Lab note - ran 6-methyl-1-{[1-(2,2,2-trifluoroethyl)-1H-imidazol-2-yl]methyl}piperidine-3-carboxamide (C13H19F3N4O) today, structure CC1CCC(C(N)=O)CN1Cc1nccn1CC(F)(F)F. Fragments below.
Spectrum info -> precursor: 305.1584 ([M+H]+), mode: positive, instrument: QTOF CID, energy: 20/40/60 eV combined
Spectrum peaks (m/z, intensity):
81.070; 37 [C6H9+] | 98.097; 40 [C6H12N+] | 109.065; 42 [C7H9O+] | 110.097; 30 [C7H12N+] | 112.076; 51 [C6H10NO+] | 126.092; 57 [C7H12NO+] | 138.092; 54 [C8H12NO+] | 155.119; 1000 [C8H15N2O+] | 163.048; 49 [C6H6F3N2+] | 305.159; 400 [C13H20F3N4O+]
